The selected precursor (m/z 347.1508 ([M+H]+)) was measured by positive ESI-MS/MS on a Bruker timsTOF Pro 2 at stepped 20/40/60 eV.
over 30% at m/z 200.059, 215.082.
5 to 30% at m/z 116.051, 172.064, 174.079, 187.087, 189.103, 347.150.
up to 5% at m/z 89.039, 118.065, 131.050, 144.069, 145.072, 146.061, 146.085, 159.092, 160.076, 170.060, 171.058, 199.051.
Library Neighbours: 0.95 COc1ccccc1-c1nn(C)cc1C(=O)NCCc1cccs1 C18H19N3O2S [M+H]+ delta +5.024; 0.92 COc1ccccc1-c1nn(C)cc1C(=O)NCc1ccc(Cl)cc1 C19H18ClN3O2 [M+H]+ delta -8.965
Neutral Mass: 346.1430
Formula: C20H18N4O2
Groups: amide; methoxy; nitrile; benzene ring; pyrazole
Smiles: COc1ccccc1-c1nn(C)cc1C(=O)NCc1cccc(C#N)c1
